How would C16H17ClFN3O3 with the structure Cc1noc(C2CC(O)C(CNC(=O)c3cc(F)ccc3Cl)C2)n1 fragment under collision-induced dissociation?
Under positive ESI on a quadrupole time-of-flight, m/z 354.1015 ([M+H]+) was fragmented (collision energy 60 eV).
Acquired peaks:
74.015; 2
77.039; 15
79.055; 11
107.050; 4
108.985; 14
128.991; 100
156.986; 97
156.998; 22
CCS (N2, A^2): 177.6
